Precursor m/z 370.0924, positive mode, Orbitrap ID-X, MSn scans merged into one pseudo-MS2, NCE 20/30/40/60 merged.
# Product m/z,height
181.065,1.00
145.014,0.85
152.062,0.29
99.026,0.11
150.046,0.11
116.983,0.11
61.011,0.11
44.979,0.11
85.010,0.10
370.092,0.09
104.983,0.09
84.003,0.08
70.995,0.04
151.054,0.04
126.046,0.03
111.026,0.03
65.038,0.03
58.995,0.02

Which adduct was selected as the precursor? [M+H-H2O]+
Which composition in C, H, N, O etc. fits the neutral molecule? C20H21NO3S2
What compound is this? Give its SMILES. O=C(NCC1(O)CSCCSC1)C1c2ccccc2Oc2ccccc21
